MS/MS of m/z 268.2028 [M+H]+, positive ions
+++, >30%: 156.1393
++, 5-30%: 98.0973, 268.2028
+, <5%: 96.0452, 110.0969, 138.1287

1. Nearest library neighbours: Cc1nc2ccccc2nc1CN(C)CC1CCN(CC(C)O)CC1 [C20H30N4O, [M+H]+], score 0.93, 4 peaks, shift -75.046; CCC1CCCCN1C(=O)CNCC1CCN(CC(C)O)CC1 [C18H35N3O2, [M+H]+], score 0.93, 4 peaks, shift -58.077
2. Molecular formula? C14H25N3O2
3. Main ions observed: 156.1393 C9H18NO+, 98.0973 C6H12N+
4. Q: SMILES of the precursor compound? Cc1cc(CNCC2CCN(CC(C)O)CC2)on1
5. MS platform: Bruker timsTOF Pro 2
6. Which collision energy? 20/40/60 eV combined
7. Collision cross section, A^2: 157.8
